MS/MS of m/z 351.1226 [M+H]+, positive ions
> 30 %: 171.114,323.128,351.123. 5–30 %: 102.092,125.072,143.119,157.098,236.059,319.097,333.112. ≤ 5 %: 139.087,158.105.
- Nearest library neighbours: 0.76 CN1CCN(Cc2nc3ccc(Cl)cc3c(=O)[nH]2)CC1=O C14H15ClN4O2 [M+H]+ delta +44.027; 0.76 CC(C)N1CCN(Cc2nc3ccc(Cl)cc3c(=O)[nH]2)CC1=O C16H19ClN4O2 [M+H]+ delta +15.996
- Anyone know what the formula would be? C16H19ClN4O3
- What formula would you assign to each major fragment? 333.112 C16H18ClN4O2+, 323.128 C15H20ClN4O2+, 319.097 C15H16ClN4O2+, 236.059 C11H11ClN3O+, 171.114 C8H15N2O2+, 143.119 C7H15N2O+, 125.072 C6H9N2O+, 102.092 C5H12NO+
- Index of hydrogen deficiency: 9
- Structure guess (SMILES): COCCN1CCN(Cc2nc3ccc(Cl)cc3c(=O)[nH]2)CC1=O
- Instrument: Bruker timsTOF Pro 2
- CE: 20 eV
- CCS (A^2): 183.7
